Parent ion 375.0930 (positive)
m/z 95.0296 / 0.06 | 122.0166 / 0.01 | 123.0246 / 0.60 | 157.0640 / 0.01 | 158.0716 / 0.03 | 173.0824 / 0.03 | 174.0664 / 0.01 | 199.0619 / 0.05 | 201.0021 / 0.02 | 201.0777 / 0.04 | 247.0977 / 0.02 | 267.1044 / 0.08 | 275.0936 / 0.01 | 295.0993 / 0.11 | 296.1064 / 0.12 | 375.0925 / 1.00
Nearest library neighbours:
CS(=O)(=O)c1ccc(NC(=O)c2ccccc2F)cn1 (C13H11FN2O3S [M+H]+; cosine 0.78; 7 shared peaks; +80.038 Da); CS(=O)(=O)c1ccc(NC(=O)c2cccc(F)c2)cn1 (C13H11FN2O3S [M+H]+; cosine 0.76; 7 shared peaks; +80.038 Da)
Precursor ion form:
[M+H]+
Which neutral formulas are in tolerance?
C15H22Cl2F2O4 (-1.6 ppm), C17H15FN4O3S (+2.2 ppm), C11H24Cl2N6S2 (-6.3 ppm), C15H25Cl2FO3S (-7.6 ppm), C14H17ClF2N6S (-9.3 ppm); 155 CHNOPSFCl formulas within 10 ppm
Which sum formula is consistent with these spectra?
C17H15FN4O3S
Substructures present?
amide; sulfone; benzene ring; aryl fluoride
Please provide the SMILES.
Cn1cnnc1-c1cccc(NC(=O)c2cc(S(C)(=O)=O)ccc2F)c1
Instrument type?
Bruker timsTOF Pro 2
Which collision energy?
stepped 20/40/60 eV
CCS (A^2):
187.8
